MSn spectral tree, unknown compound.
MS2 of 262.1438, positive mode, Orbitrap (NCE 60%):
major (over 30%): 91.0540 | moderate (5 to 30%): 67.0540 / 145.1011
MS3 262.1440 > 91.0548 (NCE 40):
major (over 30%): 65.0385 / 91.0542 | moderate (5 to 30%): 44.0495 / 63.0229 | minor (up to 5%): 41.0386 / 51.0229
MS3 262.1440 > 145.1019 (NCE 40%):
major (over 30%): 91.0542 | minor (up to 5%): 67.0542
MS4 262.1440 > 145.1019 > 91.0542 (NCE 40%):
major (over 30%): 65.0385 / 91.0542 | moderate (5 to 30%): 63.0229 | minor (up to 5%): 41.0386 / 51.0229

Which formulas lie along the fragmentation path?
C15H20NO3+ -(C8H13NO3)-> C7H7+
C15H20NO3+ -(C4H7NO3)-> C11H13+ -(C4H6)-> C7H7+
Adduct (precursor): [M+H]+. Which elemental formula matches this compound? C15H19NO3. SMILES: CN(CC(=O)O)C(=O)C1(c2ccccc2)CCCC1.
